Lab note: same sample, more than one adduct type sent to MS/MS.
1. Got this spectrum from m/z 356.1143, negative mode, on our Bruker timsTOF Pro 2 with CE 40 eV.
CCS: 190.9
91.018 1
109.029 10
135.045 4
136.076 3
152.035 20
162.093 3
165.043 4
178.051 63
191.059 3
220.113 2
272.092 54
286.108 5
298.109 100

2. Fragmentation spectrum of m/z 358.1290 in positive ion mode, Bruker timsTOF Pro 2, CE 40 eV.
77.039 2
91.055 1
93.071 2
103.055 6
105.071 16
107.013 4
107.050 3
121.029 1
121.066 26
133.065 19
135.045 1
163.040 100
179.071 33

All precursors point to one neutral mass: 357.1216 from 356.1143 as [M-H]-, 357.1217 from 358.1290 as [M+H]+.
formula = C19H19NO6
fragments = from the [M+H]+ precursor, 179.071 C10H11O3+; 163.040 C9H7O3+; 133.065 C9H9O+; 121.066 C8H9O+; 105.071 C8H9+
smiles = O=C(O)COc1ccc(CCNC(=O)c2cccc3c2OCCO3)cc1
